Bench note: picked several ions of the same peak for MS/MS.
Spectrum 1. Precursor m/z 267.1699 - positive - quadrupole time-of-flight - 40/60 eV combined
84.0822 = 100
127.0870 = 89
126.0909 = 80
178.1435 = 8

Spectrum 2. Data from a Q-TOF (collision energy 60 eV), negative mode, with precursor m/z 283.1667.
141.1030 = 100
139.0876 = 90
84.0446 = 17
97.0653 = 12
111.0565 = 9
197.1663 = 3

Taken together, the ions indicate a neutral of 284.1732 from 267.1699 as [M+H-H2O]+, 284.1740 from 283.1667 as [M-H]-.
Q: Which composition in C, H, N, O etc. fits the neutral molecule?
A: C14H24N2O4
Q: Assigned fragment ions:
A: from the [M+H-H2O]+ precursor, 127.0870 C6H11N2O+; 126.0909 C7H12NO+; 84.0822 C5H10N+
Q: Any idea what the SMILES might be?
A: C(C)(=O)NC1CCCN(C(=O)CC(C)(C)CC(=O)O)C1
Q: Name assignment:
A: 5-(3-acetamidopiperidin-1-yl)-3,3-dimethyl-5-oxopentanoic acid
